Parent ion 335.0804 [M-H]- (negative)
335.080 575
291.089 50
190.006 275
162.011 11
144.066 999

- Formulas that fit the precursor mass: C16H17ClN2O4 (0.0 ppm), C16H23Cl2FS (-1.4 ppm), C12H18F2N4OS2 (-4.0 ppm), C9H22ClFN4O2S2 (+6.0 ppm); 98 CHNOPSFCl formulas within 10 ppm
- Molecular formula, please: C16H17ClN2O4
- For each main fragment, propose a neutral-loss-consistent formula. 291.089 C15H16ClN2O2-; 190.006 C10H5ClNO-; 144.066 C6H10NO3-
- List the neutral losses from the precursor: CO2 (carbon dioxide) to 291.089
- What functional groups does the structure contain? carboxylic acid, amide, benzene ring, indole, aryl chloride
- Structure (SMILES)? O=C(Cc1c[nH]c2ccc(Cl)cc12)NC1(C(=O)O)CCOCC1
- Compound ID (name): 4-[2-(5-chloro-1H-indol-3-yl)acetamido]oxane-4-carboxylic acid
- MS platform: Bruker timsTOF Pro 2
- Which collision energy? 20 eV
- Collision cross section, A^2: 179.6
